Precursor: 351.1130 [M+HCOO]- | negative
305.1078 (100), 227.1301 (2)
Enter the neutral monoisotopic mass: 306.1150
So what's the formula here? C14H18N4O2S
Which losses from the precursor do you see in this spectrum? CH2O2 (formic acid from the adduct) to 305.1078
Functional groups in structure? sulfonamide, benzene ring, pyrrolidine, pyrimidine
Resolved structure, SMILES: CS(=O)(=O)N1CCC(CNc2ncnc3ccccc23)C1
Instrument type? Orbitrap ID-X
Energy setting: NCE 15
